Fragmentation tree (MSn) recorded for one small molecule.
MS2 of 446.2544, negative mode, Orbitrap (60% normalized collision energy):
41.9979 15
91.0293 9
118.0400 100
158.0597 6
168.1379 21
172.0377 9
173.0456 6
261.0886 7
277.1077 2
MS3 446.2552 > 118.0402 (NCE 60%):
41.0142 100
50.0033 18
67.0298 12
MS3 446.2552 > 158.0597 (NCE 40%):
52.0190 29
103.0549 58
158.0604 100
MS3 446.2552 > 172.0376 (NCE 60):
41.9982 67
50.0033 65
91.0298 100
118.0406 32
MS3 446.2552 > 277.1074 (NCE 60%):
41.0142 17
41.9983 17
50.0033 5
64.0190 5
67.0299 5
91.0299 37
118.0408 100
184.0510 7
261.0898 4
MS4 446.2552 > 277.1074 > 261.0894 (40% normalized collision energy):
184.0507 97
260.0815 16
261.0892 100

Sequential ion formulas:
C26H32N5O2- -(C20H28N2O2)-> C6H4N3-
C26H32N5O2- -(C18H26NO2)-> C8H6N4-
C26H32N5O2- -(C10H19NO)-> C16H13N4O- -(H2N)-> C16H11N3O-
Adduct: [M-H]-
Formula: C26H33N5O2
Smiles: c1ccn2c(CNC(=O)C(Cc3ccccc3)NC(=O)C3CCC(C(C)C)CC3)nnc2c1
